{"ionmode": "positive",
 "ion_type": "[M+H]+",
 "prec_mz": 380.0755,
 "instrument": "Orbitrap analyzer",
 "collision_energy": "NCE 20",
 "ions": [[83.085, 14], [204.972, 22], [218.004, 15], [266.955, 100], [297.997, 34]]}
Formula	C15H22ClNO4S2
Smiles	C1CCCC1CN(C)S(=O)(=O)c1cc(Cl)ccc1CS(C)(=O)=O
